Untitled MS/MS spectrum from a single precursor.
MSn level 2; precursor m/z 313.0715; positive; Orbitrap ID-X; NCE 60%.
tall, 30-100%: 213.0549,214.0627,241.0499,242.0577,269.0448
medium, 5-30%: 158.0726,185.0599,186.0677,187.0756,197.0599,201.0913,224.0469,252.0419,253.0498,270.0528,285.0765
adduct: [M+H]+
formula: C17H12O6
class: Phenylpropanoids and polyketides > Coumarins and derivatives > Furanocoumarins
smiles: COc1cc2c(c3oc(=O)c4c(c13)CCC4=O)C1C=COC1O2
name: AFLATOXIN B1
reported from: Homo sapiens
